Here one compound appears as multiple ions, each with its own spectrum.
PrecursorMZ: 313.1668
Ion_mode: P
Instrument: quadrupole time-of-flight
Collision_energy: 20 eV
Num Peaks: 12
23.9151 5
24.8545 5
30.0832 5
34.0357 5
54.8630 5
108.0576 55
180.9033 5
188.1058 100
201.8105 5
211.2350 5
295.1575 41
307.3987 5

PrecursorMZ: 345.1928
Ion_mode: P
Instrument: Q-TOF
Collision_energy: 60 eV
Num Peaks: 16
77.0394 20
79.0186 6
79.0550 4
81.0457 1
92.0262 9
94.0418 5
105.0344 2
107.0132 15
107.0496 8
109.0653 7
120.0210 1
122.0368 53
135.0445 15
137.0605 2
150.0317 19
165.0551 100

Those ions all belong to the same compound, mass 344.1857 from 313.1668 as [M+H-CH3OH]+; 344.1855 from 345.1928 as [M+H]+.
Q: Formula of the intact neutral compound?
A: C18H24N4O3
Q: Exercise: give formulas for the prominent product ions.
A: from the [M+H]+ precursor, 165.0551 C9H9O3+, 135.0445 C8H7O2+, 109.0653 C7H9O+, 107.0496 C7H7O+, 77.0394 C6H5+
Q: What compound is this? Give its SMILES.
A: [nH]1ccnc1CNC1CCN(C(=O)c2ccc(OC)cc2OC)CC1
Q: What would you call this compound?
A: 1-(2,4-dimethoxybenzoyl)-N-[(1H-imidazol-2-yl)methyl]piperidin-4-amine
